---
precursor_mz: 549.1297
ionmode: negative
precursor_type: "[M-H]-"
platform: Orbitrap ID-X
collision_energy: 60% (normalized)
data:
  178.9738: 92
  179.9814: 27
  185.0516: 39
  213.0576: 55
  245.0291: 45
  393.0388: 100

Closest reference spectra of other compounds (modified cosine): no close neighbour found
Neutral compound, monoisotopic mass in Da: 550.1369
Give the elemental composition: C25H23FN8O2S2
Enter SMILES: O=C(NCCN1CCOCC1)Nc1nc2ccc(Sc3nnc4ccc(-c5ccc(F)cc5)nn34)cc2s1
